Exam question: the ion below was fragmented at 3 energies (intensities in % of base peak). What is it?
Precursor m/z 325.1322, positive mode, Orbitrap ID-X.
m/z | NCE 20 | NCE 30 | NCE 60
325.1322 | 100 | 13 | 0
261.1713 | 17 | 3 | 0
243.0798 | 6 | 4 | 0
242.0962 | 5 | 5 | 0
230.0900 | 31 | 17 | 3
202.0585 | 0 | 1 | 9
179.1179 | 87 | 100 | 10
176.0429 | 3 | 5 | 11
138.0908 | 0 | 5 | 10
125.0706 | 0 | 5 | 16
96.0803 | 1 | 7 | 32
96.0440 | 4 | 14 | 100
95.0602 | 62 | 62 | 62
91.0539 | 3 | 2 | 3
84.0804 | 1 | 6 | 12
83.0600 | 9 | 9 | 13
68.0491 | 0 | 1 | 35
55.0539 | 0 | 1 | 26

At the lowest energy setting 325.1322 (C14H21N4O3S+) is the base peak; at the highest, 96.0440 (C5H6NO+) is.
Adduct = [M+H]+
Fragments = 179.1179 C10H15N2O+, 125.0706 C6H9N2O+, 96.0803 C6H10N+, 96.0440 C5H6NO+, 95.0602 C5H7N2+, 84.0804 C5H10N+, 83.0600 C4H7N2+, 68.0491 C4H6N+
Formula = C14H20N4O3S
Smiles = Cc1cc(CN2CCC(S(=O)(=O)c3nccn3C)CC2)on1
